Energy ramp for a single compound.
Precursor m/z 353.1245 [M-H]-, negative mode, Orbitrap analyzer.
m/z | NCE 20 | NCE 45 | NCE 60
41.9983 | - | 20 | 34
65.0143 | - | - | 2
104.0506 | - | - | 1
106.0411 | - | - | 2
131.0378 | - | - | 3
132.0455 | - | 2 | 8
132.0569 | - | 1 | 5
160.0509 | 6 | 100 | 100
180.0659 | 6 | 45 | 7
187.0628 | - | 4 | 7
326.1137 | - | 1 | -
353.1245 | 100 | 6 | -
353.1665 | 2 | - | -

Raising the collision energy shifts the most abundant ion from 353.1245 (C18H17N4O4-) to 160.0509 (C8H6N3O-).
Product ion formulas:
180.0659 C9H10NO3-; 160.0509 C8H6N3O-; 41.9983 CNO-
Identify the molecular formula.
C18H18N4O4
Molecular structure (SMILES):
COc1cc(OC)cc(C(=O)N2CCc3nc4cc[nH]n4c(=O)c3C2)c1
What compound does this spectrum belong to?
7-(3,5-dimethoxybenzoyl)-5,6,7,8-tetrahydropyrazolo[1,5-a]pyrido[4,3-d]pyrimidin-9(1H)-one
